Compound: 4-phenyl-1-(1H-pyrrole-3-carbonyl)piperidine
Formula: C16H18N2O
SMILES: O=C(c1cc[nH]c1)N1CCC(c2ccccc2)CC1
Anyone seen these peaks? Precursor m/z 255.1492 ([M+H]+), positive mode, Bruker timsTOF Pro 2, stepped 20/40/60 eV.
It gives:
data = [
    (255.1502, 100, "C16H19N2O+"),
    (188.1074, 27, "C12H14NO+"),
    (162.1282, 30, "C11H16N+"),
    (146.0993, 5),
    (145.1015, 24, "C11H13+"),
    (130.0780, 9, "C10H10+"),
    (129.0701, 6, "C10H9+"),
    (117.0704, 22, "C9H9+"),
    (115.0547, 14, "C9H7+"),
    (105.0703, 9, "C8H9+"),
    (94.0293, 75, "C5H4NO+"),
    (91.0549, 56, "C7H7+")
]
